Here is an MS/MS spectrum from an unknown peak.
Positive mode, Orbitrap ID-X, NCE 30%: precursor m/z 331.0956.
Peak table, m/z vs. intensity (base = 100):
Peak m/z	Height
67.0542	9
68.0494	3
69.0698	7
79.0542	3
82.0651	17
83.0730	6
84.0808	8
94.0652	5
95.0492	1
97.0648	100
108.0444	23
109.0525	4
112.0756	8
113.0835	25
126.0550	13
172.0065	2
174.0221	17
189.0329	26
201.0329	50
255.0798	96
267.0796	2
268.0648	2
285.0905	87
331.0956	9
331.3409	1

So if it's [M+H]+, the molecule itself is 331.0956 - 1.0073 = 330.0883 Da.
Taking C13H18N2O6S from the 41 candidates at 5 ppm (-0.7 ppm error, RDBE 6).
Given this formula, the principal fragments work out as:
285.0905 C12H17N2O4S+, loss of formic acid (or H2O + CO) (CH2O2)
255.0798 C11H15N2O3S+, loss of C2H4O3
201.0329 C7H9N2O3S+, loss of C6H10O3
189.0329 C6H9N2O3S+, loss of C7H10O3
174.0221 C6H8NO3S+, loss of C7H11NO3
113.0835 C6H11NO+, loss of C7H8NO5S
108.0444 C6H6NO+, loss of C7H13NO5S
97.0648 C6H9O+, loss of C7H10N2O5S
82.0651 C5H8N+, loss of C8H11NO6S
Candidate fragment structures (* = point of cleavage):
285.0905 *C1(CNS(=O)(=O)c2cncc(OC)c2)CCOCC1
255.0798 *c1cncc(S(=O)(=O)NCC2(*)CCOCC2)c1
201.0329 *CNS(=O)(=O)c1cncc(OC)c1
189.0329 *NS(=O)(=O)c1cncc(OC)c1
Our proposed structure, C1COCCC1(CNS(=O)(=O)c1cncc(OC)c1)C(=O)O, matches the formula C13H18N2O6S.
